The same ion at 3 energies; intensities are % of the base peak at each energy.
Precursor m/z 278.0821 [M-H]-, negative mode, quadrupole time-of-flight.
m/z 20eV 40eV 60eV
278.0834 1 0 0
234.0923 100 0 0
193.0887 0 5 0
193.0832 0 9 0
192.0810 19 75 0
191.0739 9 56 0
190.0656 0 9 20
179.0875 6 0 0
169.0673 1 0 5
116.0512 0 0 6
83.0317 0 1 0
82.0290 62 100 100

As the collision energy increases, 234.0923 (C16H12NO-) gives way to 82.0290 (C4H4NO-) as the dominant ion.
Fragments: 234.0923 C16H12NO-, 192.0810 C14H10N-, 191.0739 C14H9N-, 190.0656 C14H8N-, 82.0290 C4H4NO-
Formula: C17H13NO3
Name: 3-{[1,1'-biphenyl]-4-yl}-5-methyl-1,2-oxazole-4-carboxylic acid
Smiles: Cc1onc(-c2ccc(-c3ccccc3)cc2)c1C(=O)O
